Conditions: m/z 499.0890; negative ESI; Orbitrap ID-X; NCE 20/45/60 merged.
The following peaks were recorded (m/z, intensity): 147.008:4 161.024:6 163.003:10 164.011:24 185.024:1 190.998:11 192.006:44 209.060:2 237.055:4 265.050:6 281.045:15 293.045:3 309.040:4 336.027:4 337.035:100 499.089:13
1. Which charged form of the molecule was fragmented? [M-H]-
2. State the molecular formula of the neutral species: C24H20O12
3. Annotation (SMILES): O=c1ccc2ccc(Oc3cc4cc(O)c(OC5OC(CO)C(O)C(O)C5O)cc4oc3=O)cc2o1
4. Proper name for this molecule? demethyldaphnoretin-7-O-glucoside
5. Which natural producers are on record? Daphne oleoides
